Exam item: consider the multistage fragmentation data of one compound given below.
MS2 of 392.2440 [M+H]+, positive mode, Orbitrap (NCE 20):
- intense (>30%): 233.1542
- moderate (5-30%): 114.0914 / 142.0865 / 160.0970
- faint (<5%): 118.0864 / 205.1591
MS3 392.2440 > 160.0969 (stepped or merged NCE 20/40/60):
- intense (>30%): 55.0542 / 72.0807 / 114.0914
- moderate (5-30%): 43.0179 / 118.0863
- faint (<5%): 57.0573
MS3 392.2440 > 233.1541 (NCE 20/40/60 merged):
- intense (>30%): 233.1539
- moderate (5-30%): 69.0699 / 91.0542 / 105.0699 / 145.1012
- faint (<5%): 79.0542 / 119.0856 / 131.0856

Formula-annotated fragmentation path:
C22H34NO5+ -(C15H20O2)-> C7H14NO3+
C22H34NO5+ -(C7H13NO3)-> C15H21O2+
FORMULA: C22H33NO5
NP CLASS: Terpenoids; Sesquiterpenoids
SMILES: CC(=O)NC(C(=O)OC1CCC(C)(C)C2CCC3=C(COC3=O)C12C)C(C)C
NAME: Purpuride
REPORTED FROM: Penicillium purpurogenum
